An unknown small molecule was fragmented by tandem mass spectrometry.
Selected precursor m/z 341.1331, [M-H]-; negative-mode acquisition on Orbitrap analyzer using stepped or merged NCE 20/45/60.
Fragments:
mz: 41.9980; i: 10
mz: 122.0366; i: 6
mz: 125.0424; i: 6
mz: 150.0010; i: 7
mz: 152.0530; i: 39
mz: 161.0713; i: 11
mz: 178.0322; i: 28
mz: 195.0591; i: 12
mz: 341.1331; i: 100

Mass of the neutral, [M-H]- basis: 341.1331 + 1.0073 = 342.1404 Da
Formula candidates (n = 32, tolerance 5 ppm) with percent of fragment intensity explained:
C19H22N2O2S +0.5 ppm, 100%
C11H18N8O5 +1.1 ppm, 89%
C16H23FN2O3S -2.8 ppm, 100%
Equal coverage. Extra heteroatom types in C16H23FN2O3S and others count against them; C19H22N2O2S stands (+0.5 ppm, RDBE 10).
Identify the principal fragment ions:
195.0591 C9H11N2OS-, loss of C10H10O
178.0322 C9H8NOS-, loss of C10H13NO
152.0530 C8H10NS-, loss of C11H11NO2
150.0010 C7H4NOS-, loss of C12H17NO
41.9980 CNO-, loss of C18H21NOS; cyanate
Substructure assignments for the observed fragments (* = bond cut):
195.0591 *Nc1sc2c(c1C(N)=O)CCCC2
178.0322 *c1sc2c(c1C(N)=O)CCCC2
152.0530 *Nc1sc2c(c1*)CCCC2
Assigned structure CCC(C(=O)Nc1sc2c(c1C(N)=O)CCCC2)c1ccccc1; molecular formula C19H22N2O2S.
